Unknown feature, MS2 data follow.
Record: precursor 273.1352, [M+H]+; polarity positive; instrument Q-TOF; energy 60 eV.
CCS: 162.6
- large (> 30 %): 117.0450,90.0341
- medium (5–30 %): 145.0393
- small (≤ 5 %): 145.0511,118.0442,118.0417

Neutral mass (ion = [M+H]+): 273.1352 - 1.0073 = 272.1279 Da.
The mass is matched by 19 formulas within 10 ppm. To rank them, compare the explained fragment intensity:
C14H16N4O2 +2.2 ppm, 99%
C6H21ClN8S -7.0 ppm, 64%
C9H17ClN8 +5.3 ppm, 36%
C12H21N2O3P -3.9 ppm, 32%
Record: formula C14H16N4O2; mass accuracy +2.2 ppm; RDBE 9; chosen by fragment support.
Key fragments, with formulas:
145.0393 C8H5N2O+, loss of C6H12N2O
117.0450 C7H5N2+, loss of C7H12N2O2
Answer: C14H16N4O2, CC(=O)NC1CCN(C(=O)c2ccc3nc[nH]c3c2)C1
